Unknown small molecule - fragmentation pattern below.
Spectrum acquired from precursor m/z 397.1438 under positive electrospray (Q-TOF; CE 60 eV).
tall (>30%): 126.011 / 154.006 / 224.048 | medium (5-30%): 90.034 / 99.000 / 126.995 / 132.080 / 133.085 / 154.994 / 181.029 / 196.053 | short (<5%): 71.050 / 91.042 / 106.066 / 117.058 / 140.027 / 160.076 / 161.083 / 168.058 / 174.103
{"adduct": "[M+H]+", "neutral_mass": "396.1353", "precursor_ion": "C21H22ClN4O2+", "formula": "C21H21ClN4O2", "rdbe": "13", "groups": "amide; benzene ring; pyrazole; aryl chloride", "smiles": "Cc1cc(NC(=O)c2cc(NC(=O)C(C)C)ccc2Cl)n(-c2ccccc2)n1"}
